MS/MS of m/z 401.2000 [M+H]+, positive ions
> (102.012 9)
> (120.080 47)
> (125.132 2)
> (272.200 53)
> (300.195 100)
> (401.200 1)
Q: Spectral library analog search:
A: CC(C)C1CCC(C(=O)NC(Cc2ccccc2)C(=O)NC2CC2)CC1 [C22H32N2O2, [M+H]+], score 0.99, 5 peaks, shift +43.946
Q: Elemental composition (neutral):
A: C21H28N4O2S
Q: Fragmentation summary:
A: 300.195 C19H26NO2+; 272.200 C18H26NO+; 120.080 C8H10N+; 102.012 C2H4N3S+
Q: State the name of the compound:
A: N-)(2R)-1-oxo-3-phenyl-1-(1,3,4-thiadiazol-2-ylamino)propan-2-yl(-4-propan-2-ylcyclohexane-1-carboxamide
Q: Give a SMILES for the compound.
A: CC(C)C1CCC(C(=O)NC(Cc2ccccc2)C(=O)Nc2nncs2)CC1
Q: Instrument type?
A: Orbitrap ID-X
Q: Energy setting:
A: 15% (normalized)
